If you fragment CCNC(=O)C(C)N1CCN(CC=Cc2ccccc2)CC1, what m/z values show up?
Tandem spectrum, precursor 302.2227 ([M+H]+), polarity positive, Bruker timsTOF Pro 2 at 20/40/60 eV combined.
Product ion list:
>30%: 117.0702 [C9H9+],115.0546 [C9H7+]
5-30%: 302.2233 [C18H28N3O+],184.1447 [C9H18N3O+],91.0546 [C7H7+]
<5%: 229.1700 [C15H21N2+],111.0920 [C6H11N2+],84.0683 [C4H8N2+]
CCS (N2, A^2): 178.6
